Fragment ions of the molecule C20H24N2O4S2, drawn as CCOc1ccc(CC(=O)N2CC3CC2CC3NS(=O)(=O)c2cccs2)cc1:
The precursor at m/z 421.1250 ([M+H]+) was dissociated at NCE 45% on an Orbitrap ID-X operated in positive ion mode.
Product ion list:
- Abundant: 259.0569 135.0803 107.0489
- Less abundant: 96.0805 68.0492
